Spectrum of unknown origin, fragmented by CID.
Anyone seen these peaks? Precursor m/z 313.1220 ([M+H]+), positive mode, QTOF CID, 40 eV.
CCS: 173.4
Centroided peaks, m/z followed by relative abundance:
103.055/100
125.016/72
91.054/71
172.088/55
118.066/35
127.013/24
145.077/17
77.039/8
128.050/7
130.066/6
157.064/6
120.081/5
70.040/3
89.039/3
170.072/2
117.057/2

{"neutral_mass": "312.1142", "precursor_ion": "C17H18ClN4+", "fragments": "125.016 C7H6Cl+; 103.055 C8H7+; 91.054 C7H7+", "diagnostic_ions": "125.016 = chlorobenzyl; 91.054 = benzyl/tropylium; 77.039 = phenyl", "formula": "C17H17ClN4", "rdbe": "11", "groups": "secondary amine; benzene ring; aryl chloride", "smiles": "Clc1cccc(CNC(Cn2cncn2)c2ccccc2)c1", "name": "[(3-chlorophenyl)methyl][1-phenyl-2-(1H-1,2,4-triazol-1-yl)ethyl]amine"}
